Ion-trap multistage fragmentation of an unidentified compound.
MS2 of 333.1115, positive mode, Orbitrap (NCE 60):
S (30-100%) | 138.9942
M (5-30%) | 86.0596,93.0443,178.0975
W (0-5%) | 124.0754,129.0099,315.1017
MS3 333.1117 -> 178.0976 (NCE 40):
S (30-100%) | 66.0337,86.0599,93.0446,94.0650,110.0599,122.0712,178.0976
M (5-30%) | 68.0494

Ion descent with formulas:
C16H18ClN4O2+ -(C7H6ClNO)-> C9H12N3O+
1. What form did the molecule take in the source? [M+H]+
2. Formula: C16H17ClN4O2
3. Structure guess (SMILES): O=C(NCc1nccc(N2CCOCC2)n1)c1ccccc1Cl
